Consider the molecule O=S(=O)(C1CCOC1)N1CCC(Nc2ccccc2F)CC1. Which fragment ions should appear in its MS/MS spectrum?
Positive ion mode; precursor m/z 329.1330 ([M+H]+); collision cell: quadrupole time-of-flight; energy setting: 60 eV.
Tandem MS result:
```text
65.0381,7 = C5H5+
67.0417,6 = C4H5N+
67.0543,9 = C5H7+
68.0497,12 = C4H6N+
69.0335,40 = C4H5O+
70.0409,6 = C4H6O+
70.0649,3 = C4H8N+
71.0494,32 = C4H7O+
80.0495,6 = C5H6N+
82.0651,29 = C5H8N+
83.0733,6 = C5H9N+
84.0807,100 = C5H10N+
92.0496,23 = C6H6N+
93.9967,3 = CH4NO2S+
95.0292,3 = C6H4F+
96.0791,3
112.0558,42 = C6H7FN+
134.0948,3 = C9H12N+
```
